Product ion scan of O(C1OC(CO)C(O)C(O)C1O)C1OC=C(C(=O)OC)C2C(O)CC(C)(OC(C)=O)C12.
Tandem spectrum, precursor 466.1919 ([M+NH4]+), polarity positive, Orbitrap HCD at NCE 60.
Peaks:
81.0698	8
93.0698	13
121.0647	70
149.0597	100
159.0441	30
167.0703	11
177.0547	20
191.0703	30
